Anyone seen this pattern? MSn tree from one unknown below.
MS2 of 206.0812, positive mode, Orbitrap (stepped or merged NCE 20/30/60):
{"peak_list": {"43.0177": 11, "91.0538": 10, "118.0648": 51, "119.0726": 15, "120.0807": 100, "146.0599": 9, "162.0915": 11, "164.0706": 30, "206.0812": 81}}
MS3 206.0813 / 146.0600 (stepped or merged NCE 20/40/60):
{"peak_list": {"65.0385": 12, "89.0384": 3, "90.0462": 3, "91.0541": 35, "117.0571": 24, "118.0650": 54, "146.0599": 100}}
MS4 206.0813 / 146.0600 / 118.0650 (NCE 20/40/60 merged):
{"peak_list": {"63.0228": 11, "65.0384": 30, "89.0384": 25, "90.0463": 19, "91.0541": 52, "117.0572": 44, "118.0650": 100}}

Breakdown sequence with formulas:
C11H12NO3+, minus C2H4O2 gives C9H8NO+, minus CO gives C8H8N+
Adduct: [M+H]+
Formula: C11H11NO3
Smiles: O=C(O)c1ccc2c(c1)CCN2C(C)=O
Name: 1-acetylindoline-5-carboxylic acid
